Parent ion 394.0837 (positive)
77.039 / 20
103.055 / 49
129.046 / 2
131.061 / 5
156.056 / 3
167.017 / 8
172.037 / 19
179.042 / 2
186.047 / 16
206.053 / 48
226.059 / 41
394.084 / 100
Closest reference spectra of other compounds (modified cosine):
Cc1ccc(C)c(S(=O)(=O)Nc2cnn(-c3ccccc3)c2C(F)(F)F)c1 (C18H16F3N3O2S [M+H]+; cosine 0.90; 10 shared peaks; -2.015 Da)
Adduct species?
[M+H]+
Formula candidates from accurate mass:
C20H18ClF2NOS (-0.4 ppm), C18H14F3N3O2S (+1.4 ppm), C14H23Cl2F2NO3S (+5.2 ppm), C15H10F3N7O3 (-8.4 ppm); 179 CHNOPSFCl formulas within 10 ppm
Identify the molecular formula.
C18H14F3N3O2S
Any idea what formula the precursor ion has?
C18H15F3N3O2S+
Annotated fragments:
226.059 C10H7F3N3+; 206.053 C10H6F2N3+; 186.047 C10H5FN3+; 167.017 C8H7O2S+; 77.039 C6H5+
Compute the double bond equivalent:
12
What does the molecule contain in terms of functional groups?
sulfonamide, benzene ring, pyrazole, trifluoromethyl
SMILES:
C=Cc1ccc(S(=O)(=O)Nc2cnn(-c3ccccc3)c2C(F)(F)F)cc1
Instrument:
Bruker timsTOF Pro 2
Collision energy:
20/40/60 eV combined
Collision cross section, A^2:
186.2
